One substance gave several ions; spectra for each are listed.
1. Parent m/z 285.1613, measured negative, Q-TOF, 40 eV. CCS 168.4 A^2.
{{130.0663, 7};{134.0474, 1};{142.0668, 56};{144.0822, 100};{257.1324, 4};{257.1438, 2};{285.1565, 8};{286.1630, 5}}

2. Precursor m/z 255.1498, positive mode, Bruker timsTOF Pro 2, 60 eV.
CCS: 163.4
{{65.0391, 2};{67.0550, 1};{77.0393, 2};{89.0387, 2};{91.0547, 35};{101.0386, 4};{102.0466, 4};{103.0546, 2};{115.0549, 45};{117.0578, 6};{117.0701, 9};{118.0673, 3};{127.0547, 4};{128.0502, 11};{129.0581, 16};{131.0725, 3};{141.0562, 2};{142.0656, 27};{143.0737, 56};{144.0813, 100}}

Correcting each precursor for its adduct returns 286.1686 from 285.1613 as [M-H]-, 286.1687 from 255.1498 as [M+H-CH3OH]+.
Provide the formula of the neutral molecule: C17H22N2O2. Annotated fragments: from the [M-H]- precursor, 257.1324 C15H17N2O2-, 144.0822 C10H10N-, 142.0668 C10H8N-, 130.0663 C9H8N-. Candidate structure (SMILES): COC1(CNC(=O)Cc2c[nH]c3cc(C)ccc23)CCC1.
